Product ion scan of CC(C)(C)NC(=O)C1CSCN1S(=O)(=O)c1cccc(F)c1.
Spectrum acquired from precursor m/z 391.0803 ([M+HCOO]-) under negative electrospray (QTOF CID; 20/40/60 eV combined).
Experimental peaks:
95.030 14 = C6H4F-, 158.064 100 = C7H12NOS-, 158.992 63 = C6H4FO2S-, 299.086 25 = C13H16FN2O3S-, 345.074 25 = C14H18FN2O3S2-
Collision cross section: 181.0
